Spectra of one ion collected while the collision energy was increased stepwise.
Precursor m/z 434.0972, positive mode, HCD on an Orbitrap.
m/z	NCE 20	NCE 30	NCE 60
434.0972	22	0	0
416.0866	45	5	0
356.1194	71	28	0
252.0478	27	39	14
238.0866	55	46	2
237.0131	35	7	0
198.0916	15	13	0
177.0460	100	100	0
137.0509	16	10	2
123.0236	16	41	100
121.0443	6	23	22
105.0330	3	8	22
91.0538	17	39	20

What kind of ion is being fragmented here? [M+H]+. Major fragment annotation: 416.0866 C23H15FN3O2S+; 252.0478 C15H10NOS+; 238.0866 C15H12NO2+; 237.0131 C10H6FN2O2S+; 198.0916 C13H12NO+; 137.0509 C7H6FN2+; 105.0330 C7H5O+. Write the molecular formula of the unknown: C23H16FN3O3S. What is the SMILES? O=C(CSc1nnc(-c2cccc(F)c2)o1)Nc1ccccc1C(=O)c1ccccc1.
